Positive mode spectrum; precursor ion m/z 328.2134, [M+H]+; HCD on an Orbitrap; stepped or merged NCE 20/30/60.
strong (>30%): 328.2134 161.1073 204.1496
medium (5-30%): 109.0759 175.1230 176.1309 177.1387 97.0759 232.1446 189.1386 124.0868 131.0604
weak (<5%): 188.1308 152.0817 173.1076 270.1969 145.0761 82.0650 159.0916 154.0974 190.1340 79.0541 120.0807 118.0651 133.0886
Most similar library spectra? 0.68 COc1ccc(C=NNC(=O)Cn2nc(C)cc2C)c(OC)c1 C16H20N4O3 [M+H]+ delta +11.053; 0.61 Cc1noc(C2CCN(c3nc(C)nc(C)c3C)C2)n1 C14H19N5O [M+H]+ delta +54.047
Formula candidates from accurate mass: C18H25N5O (+0.7 ppm), C10H29N7O3S (+2.6 ppm), C16H30N3O2P (-4.4 ppm), C13H25F4N5 (+4.6 ppm), C17H30ClN3O (-4.9 ppm); 10 CHNOPSFCl formulas within 5 ppm
Formula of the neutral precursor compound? C18H25N5O
Formula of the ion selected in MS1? C18H26N5O+
Enter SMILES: CCN(CC)c1ccc(C=NNC(=O)Cn2nc(C)cc2C)cc1
Common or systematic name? N'-[4-(diethylamino)benzylidene]-2-(3,5-dimethyl-1H-pyrazol-1-yl)acetohydrazide
